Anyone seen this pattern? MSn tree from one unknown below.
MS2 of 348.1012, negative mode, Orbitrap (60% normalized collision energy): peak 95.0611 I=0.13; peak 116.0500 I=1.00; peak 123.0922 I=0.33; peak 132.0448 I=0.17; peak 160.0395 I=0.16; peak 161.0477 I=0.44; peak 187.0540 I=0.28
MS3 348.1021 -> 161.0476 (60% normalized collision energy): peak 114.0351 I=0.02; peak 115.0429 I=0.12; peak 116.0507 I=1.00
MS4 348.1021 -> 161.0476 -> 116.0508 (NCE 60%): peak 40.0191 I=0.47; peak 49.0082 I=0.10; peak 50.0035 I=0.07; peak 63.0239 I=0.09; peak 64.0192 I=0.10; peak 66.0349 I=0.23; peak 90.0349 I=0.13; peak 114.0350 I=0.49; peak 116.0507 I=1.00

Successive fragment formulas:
C16H18N3O4S- -(C7H11N2O2S)-> C9H7NO2- -(CHO2)-> C8H6N-
What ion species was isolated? [M-H]-
What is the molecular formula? C16H19N3O4S
Structure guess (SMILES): CCn1nc(C)c(S(=O)(=O)N2CCc3cc(C(=O)O)ccc32)c1C
